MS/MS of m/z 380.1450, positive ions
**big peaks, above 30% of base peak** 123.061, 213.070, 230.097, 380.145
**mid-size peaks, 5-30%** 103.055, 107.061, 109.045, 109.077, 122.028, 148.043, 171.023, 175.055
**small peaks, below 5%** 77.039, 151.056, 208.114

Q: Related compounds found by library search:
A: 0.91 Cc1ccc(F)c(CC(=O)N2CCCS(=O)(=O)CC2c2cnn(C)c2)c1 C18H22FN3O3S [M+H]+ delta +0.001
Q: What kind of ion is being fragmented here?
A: [M+H]+
Q: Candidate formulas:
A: C11H28ClFN5O2PS (+0.9 ppm), C15H29ClF3NS2 (-1.3 ppm), C18H22FN3O3S (+3.0 ppm), C11H26ClN3O9 (+5.2 ppm), C19H15F2N7 (+5.3 ppm); 106 CHNOPSFCl formulas within 10 ppm
Q: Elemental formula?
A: C18H22FN3O3S
Q: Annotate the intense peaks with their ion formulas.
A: 148.043 C5H10NO2S+, 123.061 C8H8F+, 109.077 C6H9N2+, 109.045 C7H6F+, 107.061 C6H7N2+
Q: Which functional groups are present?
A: amide; sulfone; benzene ring; pyrazole; aryl fluoride
Q: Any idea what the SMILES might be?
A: Cn1cc(C2CS(=O)(=O)CCCN2C(=O)CCc2ccccc2F)cn1
Q: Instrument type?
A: Bruker timsTOF Pro 2
Q: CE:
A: 20/40/60 eV combined
Q: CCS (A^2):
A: 184.9
